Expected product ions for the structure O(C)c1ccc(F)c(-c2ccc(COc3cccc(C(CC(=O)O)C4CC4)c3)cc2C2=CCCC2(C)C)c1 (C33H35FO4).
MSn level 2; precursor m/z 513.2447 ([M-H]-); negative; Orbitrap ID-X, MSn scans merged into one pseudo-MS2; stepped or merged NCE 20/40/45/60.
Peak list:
119.050 (5) C8H7O-
143.050 (9) C10H7O-
145.066 (23) C10H9O-
161.097 (13) C11H13O-
187.076 (4) C12H11O2-
258.104 (5) C19H14O-
259.112 (7) C19H15O-
274.135 (25) C20H18O-
294.141 (6)
295.149 (9)
309.165 (15) C24H21-
513.243 (100) C33H34FO4-
